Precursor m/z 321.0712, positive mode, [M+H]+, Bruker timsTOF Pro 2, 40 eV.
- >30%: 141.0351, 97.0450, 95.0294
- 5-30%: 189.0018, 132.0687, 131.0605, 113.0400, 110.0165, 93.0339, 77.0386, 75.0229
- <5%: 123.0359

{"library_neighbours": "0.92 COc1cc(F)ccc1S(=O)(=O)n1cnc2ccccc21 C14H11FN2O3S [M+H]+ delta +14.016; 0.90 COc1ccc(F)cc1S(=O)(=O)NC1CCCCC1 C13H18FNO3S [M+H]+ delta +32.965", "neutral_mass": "320.0631", "formula": "C15H13FN2O3S", "diagnostic_ions": "77.0386 = phenyl", "rdbe": "10", "name": "1-(4-fluoro-2-methoxybenzenesulfonyl)-2-methyl-1H-1,3-benzodiazole", "smiles": "Fc1ccc(S(=O)(=O)n2c(C)nc3ccccc32)c(OC)c1"}
